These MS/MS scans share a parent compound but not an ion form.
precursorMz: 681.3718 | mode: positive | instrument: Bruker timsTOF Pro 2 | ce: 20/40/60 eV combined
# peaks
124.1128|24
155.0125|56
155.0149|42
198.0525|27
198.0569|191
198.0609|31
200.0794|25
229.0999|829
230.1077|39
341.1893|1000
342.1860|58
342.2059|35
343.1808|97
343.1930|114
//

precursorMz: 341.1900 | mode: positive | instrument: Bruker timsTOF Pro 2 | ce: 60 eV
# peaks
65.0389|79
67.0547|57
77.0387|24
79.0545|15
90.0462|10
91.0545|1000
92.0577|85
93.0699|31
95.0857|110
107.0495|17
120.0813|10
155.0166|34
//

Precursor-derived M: 340.1823 from 681.3718 as [2M+H]+, 340.1827 from 341.1900 as [M+H]+.
Q: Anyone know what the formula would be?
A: C17H28N2O3S
Q: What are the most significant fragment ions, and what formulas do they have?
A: from the [M+H]+ precursor, 155.0166 C7H7O2S+; 95.0857 C7H11+; 91.0545 C7H7+; 67.0547 C5H7+; 65.0389 C5H5+
Q: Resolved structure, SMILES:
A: CN(Cc1cccc(S(=O)(=O)N(C)C)c1)C1(CO)CCCCC1
